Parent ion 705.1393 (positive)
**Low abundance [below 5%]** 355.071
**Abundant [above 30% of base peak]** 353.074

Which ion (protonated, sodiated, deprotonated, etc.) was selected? [2M+H]+
What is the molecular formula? C14H16N4O3S2
Best-matching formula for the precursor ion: C28H33N8O6S4+
Which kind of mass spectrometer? Bruker timsTOF Pro 2
CE: 20 eV
CCS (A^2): 266.3
